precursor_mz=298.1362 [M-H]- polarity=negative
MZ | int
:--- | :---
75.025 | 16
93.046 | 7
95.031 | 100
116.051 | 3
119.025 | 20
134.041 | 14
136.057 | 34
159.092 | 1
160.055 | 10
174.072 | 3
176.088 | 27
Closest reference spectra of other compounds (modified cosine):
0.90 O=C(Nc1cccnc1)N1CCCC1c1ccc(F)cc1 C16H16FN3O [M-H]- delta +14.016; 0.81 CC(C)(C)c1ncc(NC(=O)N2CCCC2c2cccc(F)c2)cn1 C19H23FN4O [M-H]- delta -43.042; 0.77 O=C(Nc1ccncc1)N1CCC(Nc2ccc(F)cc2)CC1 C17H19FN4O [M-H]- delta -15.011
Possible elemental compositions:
C17H18FN3O (+0.3 ppm), C9H25N5O2S2 (-5.0 ppm), C15H23FNO2P (-5.2 ppm); 27 CHNOPSFCl formulas within 10 ppm
Proposed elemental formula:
C17H18FN3O
Fragmentation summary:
176.088 C11H11FN-, 136.057 C8H7FN-, 95.031 C6H4F-
What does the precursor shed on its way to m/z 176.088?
C6H6N2O
Give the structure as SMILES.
CC1CC(c2cccc(F)c2)N(C(=O)Nc2cccnc2)C1
Instrument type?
Bruker timsTOF Pro 2
Collision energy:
40 eV
CCS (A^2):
174.9
